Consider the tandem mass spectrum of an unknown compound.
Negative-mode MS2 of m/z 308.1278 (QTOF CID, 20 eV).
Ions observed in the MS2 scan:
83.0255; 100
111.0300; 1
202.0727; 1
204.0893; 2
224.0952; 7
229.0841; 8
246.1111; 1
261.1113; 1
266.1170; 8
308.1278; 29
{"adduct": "[M-H]-", "formula": "C12H16FN7O2", "groups": "amide; tertiary amine; pyrrolidine", "smiles": "Cc1nc(CN2CC(F)CC2CNC(=O)c2c[nH]nn2)no1"}
